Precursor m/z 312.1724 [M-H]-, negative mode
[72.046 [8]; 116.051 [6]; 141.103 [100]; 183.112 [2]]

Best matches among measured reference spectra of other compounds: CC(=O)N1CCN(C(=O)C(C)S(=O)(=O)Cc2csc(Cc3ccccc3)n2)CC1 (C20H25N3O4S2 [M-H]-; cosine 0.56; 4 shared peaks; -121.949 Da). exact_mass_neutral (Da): 313.1790. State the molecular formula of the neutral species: C18H23N3O2. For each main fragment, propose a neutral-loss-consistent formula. 141.103 C7H13N2O-; 116.051 C8H6N-; 72.046 C3H6NO-. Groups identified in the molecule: amide, benzene ring, indole, piperidine. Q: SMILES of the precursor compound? CNC(=O)C1CCCN(C(=O)CCc2c[nH]c3ccccc23)C1. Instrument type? Bruker timsTOF Pro 2. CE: 40 eV. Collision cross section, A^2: 168.8.
